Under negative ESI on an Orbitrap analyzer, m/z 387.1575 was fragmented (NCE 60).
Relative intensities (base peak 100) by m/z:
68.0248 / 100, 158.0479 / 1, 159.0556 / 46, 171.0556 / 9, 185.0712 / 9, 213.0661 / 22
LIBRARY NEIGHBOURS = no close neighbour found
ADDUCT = [M-H]-
CANDIDATE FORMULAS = C21H20N6O2 (0.0 ppm), C20H24F4O3 (-3.6 ppm), C11H27ClFN8O2P (-5.0 ppm); 54 CHNOPSFCl formulas within 5 ppm
FORMULA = C21H20N6O2
FRAGMENTS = 213.0661 C12H9N2O2-, 185.0712 C11H9N2O-, 171.0556 C10H7N2O-, 68.0248 C2H2N3-
SMILES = O=C(CCCc1nc(=O)c2ccccc2[nH]1)Nc1ccc(Cn2cncn2)cc1
